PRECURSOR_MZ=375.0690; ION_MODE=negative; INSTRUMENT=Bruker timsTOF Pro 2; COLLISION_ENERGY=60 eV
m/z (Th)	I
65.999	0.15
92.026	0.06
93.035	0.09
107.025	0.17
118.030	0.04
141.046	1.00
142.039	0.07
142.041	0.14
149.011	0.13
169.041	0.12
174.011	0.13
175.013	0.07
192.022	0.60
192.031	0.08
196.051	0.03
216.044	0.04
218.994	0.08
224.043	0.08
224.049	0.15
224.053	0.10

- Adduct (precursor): [M-H]-
- Formula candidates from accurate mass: C17H17ClN4O2S (+0.5 ppm), C9H18ClF5N4O2S (+1.0 ppm), C10H14ClFN10OS (+4.6 ppm); 170 CHNOPSFCl formulas within 10 ppm
- Formula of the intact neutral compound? C17H17ClN4O2S
- Write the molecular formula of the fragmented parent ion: C17H16ClN4O2S-
- Assign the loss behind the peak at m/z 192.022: C7H9N3OS
- SMILES: Cc1onc(-c2ccccc2Cl)c1C(=O)Nc1nnc(CC(C)C)s1
